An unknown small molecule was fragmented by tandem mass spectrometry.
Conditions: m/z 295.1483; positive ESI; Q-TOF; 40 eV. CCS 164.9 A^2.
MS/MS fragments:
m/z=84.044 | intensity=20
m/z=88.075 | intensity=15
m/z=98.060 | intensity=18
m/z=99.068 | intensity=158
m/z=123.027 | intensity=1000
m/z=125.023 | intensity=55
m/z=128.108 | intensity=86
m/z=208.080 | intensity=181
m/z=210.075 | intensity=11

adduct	[M+H]+
formula	C15H22N2O2S
smiles	CC(CNC(=O)CSc1ccccc1)N1CCOCC1
